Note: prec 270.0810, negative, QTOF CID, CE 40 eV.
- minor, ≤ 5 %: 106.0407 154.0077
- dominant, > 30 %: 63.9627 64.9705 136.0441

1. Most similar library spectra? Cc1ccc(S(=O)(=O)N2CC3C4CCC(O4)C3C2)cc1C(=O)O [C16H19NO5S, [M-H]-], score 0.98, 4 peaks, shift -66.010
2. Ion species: [M-H]-
3. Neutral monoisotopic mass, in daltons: 271.0878
4. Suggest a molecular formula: C12H17NO4S
5. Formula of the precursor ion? C12H16NO4S-
6. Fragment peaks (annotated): 136.0441 C4H10NO2S-, 64.9705 HO2S-, 63.9627 O2S-
7. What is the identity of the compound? 3-(diethylsulfamoyl)-4-methylbenzoic acid
8. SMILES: CCN(CC)S(=O)(=O)c1cc(C(=O)O)ccc1C
